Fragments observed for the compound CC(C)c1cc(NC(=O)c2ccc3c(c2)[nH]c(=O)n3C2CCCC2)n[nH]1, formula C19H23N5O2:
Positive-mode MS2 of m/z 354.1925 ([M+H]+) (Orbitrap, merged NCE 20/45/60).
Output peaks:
Large [30-100%]: 161.035 354.192
Medium [5-30%]: 110.035 135.055 151.051 152.082 203.118 229.097 268.120
Small [0-5%]: 133.040 173.071 336.182
